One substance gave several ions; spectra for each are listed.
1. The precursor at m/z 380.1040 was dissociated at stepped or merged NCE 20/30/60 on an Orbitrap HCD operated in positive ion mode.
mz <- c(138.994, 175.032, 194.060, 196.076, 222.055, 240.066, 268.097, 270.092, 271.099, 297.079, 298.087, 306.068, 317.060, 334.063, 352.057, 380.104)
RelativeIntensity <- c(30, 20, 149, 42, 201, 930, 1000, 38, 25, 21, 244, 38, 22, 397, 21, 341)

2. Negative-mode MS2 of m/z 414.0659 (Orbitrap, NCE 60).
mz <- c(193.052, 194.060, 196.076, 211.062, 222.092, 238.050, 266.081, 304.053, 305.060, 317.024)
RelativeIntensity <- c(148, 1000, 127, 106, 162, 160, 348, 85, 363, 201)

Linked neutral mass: 379.0967 from 380.1040 as [M+H]+, 379.0965 from 414.0659 as [M+Cl]-
- State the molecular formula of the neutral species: C22H18ClNO3
- Which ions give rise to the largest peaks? from the [M+H]+ precursor, 334.063 C20H13ClNO2+; 298.087 C20H12NO2+; 268.097 C16H14NO3+; 240.066 C14H10NO3+; 222.055 C14H8NO2+
- Molecular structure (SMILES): CCOC(=O)C1=C(C)NC2=C(C(=O)c3ccccc32)C1c1cccc(Cl)c1
